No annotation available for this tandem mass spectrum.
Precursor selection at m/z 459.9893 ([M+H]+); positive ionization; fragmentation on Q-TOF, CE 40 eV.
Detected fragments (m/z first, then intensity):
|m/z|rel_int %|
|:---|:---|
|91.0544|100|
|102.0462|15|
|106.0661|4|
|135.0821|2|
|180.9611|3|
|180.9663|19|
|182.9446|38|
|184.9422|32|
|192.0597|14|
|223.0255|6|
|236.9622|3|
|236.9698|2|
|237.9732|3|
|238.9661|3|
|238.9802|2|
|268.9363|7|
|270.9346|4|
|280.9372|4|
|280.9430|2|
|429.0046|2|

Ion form [M+H]+; neutral M computed as 459.9893 - 1.0073 = 458.9820.
The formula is C18H14BrN5OS2 (-0.6 ppm, RDBE 14).
With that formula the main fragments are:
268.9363 C9H6BrN2OS+, loss of C9H9N3S
192.0597 C9H10N3S+, loss of C9H5BrN2OS
106.0661 C7H8N+, loss of C11H7BrN4OS2
91.0544 C7H7+, loss of C11H8BrN5OS2; benzyl/tropylium
Annotated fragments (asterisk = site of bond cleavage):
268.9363 *SCc1nnc(-c2ccc(Br)cc2)o1
192.0597 *c1nnc(NCc2ccccc2)s1
106.0661 *NCc1ccccc1
91.0544 *Cc1ccccc1
Pretty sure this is Brc1ccc(-c2nnc(CSc3nnc(NCc4ccccc4)s3)o2)cc1 - formula checks out as C18H14BrN5OS2.
